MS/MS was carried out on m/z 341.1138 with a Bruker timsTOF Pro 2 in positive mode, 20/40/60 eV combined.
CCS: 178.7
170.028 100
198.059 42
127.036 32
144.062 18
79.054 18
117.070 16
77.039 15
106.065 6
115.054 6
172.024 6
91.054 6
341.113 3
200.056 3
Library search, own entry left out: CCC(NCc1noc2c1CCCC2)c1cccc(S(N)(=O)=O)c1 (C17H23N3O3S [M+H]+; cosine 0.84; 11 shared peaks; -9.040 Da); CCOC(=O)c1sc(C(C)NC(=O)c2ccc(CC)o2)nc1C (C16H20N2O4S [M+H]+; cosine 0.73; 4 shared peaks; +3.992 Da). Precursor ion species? [M+H]+. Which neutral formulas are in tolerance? C10H18ClFN6O4 (+0.9 ppm), C16H18F2N2O2S (+2.4 ppm), C9H21ClF3N4O2P (+6.6 ppm); 86 CHNOPSFCl formulas within 10 ppm. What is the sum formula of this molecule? C16H18F2N2O2S. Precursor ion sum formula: C16H19F2N2O2S+. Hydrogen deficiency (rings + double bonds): 8. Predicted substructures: secondary amine, sulfonamide, benzene ring, aryl fluoride. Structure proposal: CCC(NCc1cc(F)ccc1F)c1cccc(S(N)(=O)=O)c1. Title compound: 3-(1-{[(2,5-difluorophenyl)methyl]amino}propyl)benzene-1-sulfonamide.
